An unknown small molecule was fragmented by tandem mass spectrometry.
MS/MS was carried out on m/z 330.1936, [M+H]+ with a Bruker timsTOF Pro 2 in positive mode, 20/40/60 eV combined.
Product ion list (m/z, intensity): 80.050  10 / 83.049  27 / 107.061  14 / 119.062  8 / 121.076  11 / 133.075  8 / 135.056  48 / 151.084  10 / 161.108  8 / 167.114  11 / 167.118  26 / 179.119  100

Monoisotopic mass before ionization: 329.1852
State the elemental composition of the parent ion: C17H24N5O2+
Main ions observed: 179.119 C10H15N2O+, 167.118 C9H15N2O+, 135.056 C7H7N2O+, 107.061 C6H7N2+, 83.049 C5H7O+
Note: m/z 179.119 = C10H15N2O+
Seeing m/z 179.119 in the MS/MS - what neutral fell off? C7H9N3O
Determine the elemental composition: C17H23N5O2
Number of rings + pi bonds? 9
Contained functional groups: amide; pyrazole; pyrimidine
Predicted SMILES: CCn1cc(C2OCCC2CNC(=O)c2cnc(C)nc2C)cn1
Common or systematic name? rac-N-{[(2R,3S)-2-(1-ethyl-1H-pyrazol-4-yl)oxolan-3-yl]methyl}-2,4-dimethylpyrimidine-5-carboxamide
